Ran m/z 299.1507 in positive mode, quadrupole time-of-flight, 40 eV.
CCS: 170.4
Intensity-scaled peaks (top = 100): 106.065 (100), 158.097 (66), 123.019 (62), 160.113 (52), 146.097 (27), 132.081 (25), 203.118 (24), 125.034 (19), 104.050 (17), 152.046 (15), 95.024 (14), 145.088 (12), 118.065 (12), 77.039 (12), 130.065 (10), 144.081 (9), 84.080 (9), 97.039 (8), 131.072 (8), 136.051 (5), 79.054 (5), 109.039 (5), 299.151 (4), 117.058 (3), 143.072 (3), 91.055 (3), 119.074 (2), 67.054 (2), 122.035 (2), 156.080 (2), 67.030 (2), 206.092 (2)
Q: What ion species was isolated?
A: [M+H]+
Q: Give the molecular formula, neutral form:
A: C16H18N4O2
Q: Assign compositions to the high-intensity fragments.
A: 203.118 C12H15N2O+, 160.113 C11H14N+, 158.097 C11H12N+, 146.097 C10H12N+, 132.081 C9H10N+, 125.034 C5H5N2O2+, 123.019 C5H3N2O2+, 106.065 C7H8N+
Q: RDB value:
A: 10
Q: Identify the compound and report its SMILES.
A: O=C(NCC1CCN(c2ccccc2)C1)c1ccc(=O)[nH]n1
